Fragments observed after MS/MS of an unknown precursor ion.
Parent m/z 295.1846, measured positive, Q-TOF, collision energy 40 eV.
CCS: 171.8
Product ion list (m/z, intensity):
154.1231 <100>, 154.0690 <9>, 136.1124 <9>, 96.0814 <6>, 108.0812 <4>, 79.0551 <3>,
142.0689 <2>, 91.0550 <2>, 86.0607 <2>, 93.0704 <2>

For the [M+H]+ case the neutral comes to 295.1846 - 1.0073 = 294.1773 Da.
Searched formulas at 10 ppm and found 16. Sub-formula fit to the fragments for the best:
C13H27FN2O2S -1.4 ppm, 79%
C16H26N2OS +2.5 ppm, 97%
C13H24F2N2O3 +6.2 ppm, 77%
Note: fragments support C16H26N2OS best. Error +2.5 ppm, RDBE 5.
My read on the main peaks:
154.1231 C9H16NO+, loss of C7H11NS
154.0690 C8H12NS+, loss of C8H15NO
136.1124 C9H14N+, loss of C7H13NOS
108.0812 C7H10N+, loss of C9H17NOS
96.0814 C6H10N+, loss of C10H17NOS
Rough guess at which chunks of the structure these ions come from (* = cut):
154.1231 *CN1CCC(O)CC12CCC2
154.0690 *Cc1nc(C(C)(C)C)cs1
136.1124 *CN1CCC(*)CC12CCC2
We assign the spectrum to 5-[(4-tert-butyl-1,3-thiazol-2-yl)methyl]-5-azaspiro[3.5]nonan-8-ol, formula C16H26N2OS, SMILES CC(C)(C)c1csc(CN2CCC(O)CC23CCC3)n1.
